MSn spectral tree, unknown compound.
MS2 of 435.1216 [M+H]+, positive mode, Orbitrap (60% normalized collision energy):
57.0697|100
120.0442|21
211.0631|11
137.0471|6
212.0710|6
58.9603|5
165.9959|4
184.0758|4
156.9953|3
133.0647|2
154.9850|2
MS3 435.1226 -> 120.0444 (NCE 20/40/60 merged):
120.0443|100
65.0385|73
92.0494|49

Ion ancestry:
C20H23N2O7S+ -(C13H17NO6S)-> C7H6NO+
Q: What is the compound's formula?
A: C20H22N2O7S
Q: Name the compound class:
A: Benzoic acids and derivatives
Q: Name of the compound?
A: Sivelestat
Q: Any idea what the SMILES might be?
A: CC(C)(C)C(=O)Oc1ccc(S(=O)(=O)Nc2ccccc2C(=O)NCC(=O)O)cc1
